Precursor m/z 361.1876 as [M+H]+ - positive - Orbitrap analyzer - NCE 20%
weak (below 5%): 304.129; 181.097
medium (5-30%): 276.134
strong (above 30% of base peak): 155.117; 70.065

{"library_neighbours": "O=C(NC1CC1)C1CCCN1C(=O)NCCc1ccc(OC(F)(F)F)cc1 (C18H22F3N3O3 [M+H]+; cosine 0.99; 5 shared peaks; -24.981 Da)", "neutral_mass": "360.1798", "candidate_formulas": "C18H24N4O4 (+1.6 ppm), C14H29FO9 (+2.1 ppm), C16H26F2N4OS (+2.2 ppm), C14H31F2N2O2PS (-2.4 ppm), C15H31ClF2N2OS (-2.9 ppm); 28 CHNOPSFCl formulas within 5 ppm", "formula": "C18H24N4O4", "diagnostic_ions": "70.065 = pyrrolinium (proline/pyrrolidine immonium)", "smiles": "NC(=O)COc1cccc(CNC(=O)N2CCCC2C(=O)NC2CC2)c1"}
